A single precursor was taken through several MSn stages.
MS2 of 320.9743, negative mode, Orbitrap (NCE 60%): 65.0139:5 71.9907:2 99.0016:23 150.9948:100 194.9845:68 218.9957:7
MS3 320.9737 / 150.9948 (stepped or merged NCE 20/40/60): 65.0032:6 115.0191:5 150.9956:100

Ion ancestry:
C13H6ClN2O4S-, minus C5H2N2O3S gives C8H4ClO-
Q: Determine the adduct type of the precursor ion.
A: [M-H]-
Q: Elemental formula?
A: C13H7ClN2O4S
Q: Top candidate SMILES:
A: O=C(Nc1nccs1)c1c(O)c2cc(Cl)ccc2oc1=O
